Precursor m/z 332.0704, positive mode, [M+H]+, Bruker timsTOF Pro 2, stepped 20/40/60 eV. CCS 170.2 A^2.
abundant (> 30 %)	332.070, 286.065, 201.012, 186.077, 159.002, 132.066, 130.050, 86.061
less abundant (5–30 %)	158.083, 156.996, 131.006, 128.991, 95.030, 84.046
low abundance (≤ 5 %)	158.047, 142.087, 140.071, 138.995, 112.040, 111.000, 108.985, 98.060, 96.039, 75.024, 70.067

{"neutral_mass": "331.0623", "precursor_ion": "C14H16ClFNO5+", "formula": "C14H15ClFNO5", "rdbe": "7", "smiles": "O=C(O)C1CN(C(=O)CCOc2ccc(F)cc2Cl)CCO1"}
